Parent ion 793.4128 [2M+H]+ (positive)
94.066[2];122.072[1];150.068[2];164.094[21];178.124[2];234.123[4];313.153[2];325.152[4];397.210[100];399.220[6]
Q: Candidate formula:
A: C19H24N8O2
Q: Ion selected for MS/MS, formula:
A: C38H49N16O4+
Q: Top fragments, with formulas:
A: 397.210 C19H25N8O2+; 325.152 C15H17N8O+; 164.094 C7H10N5+
Q: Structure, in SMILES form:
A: C1(n2nnc3c2CC(c2nc(-c4cnc(NCC)cn4)no2)CC3)CCOCC1
Q: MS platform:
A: Bruker timsTOF Pro 2
Q: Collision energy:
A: 20/40/60 eV combined
Q: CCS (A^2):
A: 278.2
